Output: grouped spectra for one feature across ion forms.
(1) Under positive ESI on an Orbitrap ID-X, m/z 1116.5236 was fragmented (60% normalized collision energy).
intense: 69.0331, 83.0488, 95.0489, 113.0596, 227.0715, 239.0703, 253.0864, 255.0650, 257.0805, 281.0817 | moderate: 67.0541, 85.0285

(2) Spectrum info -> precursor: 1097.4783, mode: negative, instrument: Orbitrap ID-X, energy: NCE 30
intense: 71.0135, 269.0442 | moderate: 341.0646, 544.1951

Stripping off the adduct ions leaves 1098.4898 from 1116.5236 as [M+NH4]+, 1098.4856 from 1097.4783 as [M-H]-.
FORMULA	C53H78O24
FRAGMENTS	from the [M+NH4]+ precursor, 113.0596 C6H9O2+, 95.0489 C6H7O+, 83.0488 C5H7O+, 69.0331 C4H5O+, 67.0541 C5H7+
SMILES	COC(C(=O)C(O)C(C)O)C1Cc2cc3cc(OC4CC(OC5CC(O)C(O)C(C)O5)C(OC)C(C)O4)c(C)c(O)c3c(O)c2C(=O)C1OC1CC(OC2CC(OC3CC(C)(O)C(O)C(C)O3)C(O)C(C)O2)C(O)C(C)O1
